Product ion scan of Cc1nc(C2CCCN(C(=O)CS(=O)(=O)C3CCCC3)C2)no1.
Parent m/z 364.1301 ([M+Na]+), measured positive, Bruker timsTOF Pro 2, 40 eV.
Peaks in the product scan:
m/z;relative abundance
97.090;5
160.045;9
188.082;14
190.095;100
191.103;9
231.096;6
307.106;6
364.133;23
